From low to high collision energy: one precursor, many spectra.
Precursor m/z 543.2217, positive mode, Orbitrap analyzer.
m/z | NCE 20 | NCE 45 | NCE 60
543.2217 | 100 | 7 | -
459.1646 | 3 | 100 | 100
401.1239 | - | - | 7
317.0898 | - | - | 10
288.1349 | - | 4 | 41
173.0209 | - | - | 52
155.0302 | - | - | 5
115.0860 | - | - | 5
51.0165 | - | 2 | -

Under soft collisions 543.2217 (C28H30F3N4O4+) leads; under hard collisions 459.1646 (C23H22F3N4O3+) leads.
Question: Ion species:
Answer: [M+H]+
Question: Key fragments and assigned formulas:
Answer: 459.1646 C23H22F3N4O3+, 173.0209 C8H4F3O+
Question: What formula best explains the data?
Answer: C28H29F3N4O4
Question: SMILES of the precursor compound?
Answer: Cc1ncc(NC(=O)c2cccc(C(F)(F)F)c2)cc1-c1cnc(OC2CCOCC2)c(N2CCOCC2)c1
